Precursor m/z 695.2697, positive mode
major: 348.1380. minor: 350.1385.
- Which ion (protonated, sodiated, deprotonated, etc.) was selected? [2M+H]+
- Neutral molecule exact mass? 347.1304
- Chemical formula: C17H21N3O3S
- MS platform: Bruker timsTOF Pro 2
- CE: 20/40/60 eV combined
- Collision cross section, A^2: 278.0
